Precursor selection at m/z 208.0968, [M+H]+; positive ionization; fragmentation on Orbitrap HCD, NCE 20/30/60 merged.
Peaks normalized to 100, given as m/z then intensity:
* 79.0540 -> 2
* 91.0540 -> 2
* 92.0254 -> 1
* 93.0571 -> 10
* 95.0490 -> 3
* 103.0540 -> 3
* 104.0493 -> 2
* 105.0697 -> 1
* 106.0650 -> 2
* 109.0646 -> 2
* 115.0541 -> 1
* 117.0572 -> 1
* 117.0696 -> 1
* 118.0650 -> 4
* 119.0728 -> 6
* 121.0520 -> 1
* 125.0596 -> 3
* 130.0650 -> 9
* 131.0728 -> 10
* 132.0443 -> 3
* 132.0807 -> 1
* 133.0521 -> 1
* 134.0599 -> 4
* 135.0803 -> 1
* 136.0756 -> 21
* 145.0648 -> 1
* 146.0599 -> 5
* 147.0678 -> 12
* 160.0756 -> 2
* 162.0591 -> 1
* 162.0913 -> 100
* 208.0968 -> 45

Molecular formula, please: C11H13NO3
rdbe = 6
Write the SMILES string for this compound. COc1ccc2c(c1)NC(C(=O)O)CC2
